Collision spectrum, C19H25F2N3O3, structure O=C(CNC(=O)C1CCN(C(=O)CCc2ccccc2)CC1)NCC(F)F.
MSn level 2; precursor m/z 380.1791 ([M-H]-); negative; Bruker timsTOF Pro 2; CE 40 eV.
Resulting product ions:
97.041|649
117.047|999 <C4H6FN2O->
127.088|380 <C6H11N2O->
148.077|235 <C9H10NO->
167.083|210 <C8H11N2O2->
208.108|480 <C10H14N3O2->
299.141|471
340.167|318 <C19H22N3O3->
Collision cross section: 197.6
